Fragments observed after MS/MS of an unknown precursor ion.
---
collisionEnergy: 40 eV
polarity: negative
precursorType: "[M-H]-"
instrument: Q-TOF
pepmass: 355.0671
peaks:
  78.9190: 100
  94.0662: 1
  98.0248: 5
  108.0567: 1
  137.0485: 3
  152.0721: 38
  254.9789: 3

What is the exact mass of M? 356.0736. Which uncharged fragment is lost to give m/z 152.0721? C7H10BrNO. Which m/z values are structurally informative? 78.9190 = bromide. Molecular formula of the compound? C15H21BrN2O3. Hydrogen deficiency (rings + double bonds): 6. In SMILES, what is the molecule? CCOC1CC(CO)(NC(=O)c2ccncc2Br)C1(C)C. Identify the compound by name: 3-bromo-N-[3-ethoxy-1-(hydroxymethyl)-2,2-dimethylcyclobutyl]pyridine-4-carboxamide.
